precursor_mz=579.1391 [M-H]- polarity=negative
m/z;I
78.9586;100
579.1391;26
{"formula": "C23H26FN6O9P", "smiles": "c1(OC)cc(Nc2ncc(F)c(Nc3ccc4c(n3)N(COP(=O)(O)O)C(=O)C(C)(C)O4)n2)cc(OC)c1OC", "name": "Fostamatinib", "instrument": "Orbitrap ID-X", "collision_energy": "20% (normalized)"}
